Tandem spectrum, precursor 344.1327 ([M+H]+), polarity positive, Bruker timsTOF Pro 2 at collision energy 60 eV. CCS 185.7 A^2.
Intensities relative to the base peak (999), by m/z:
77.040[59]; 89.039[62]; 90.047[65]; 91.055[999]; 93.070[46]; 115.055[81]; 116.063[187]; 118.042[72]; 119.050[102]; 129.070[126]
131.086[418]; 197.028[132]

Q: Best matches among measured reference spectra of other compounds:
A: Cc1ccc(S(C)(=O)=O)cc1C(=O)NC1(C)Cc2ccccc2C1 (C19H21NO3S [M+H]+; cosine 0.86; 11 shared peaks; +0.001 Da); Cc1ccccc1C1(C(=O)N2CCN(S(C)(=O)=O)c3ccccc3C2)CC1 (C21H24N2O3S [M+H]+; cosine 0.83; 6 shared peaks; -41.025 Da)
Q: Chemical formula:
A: C19H21NO3S
Q: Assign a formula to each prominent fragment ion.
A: 197.028 C9H9O3S+, 131.086 C10H11+, 129.070 C10H9+, 116.063 C9H8+, 91.055 C7H7+
Q: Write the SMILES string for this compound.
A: Cc1ccc(C(=O)NC2(C)Cc3ccccc3C2)cc1S(C)(=O)=O
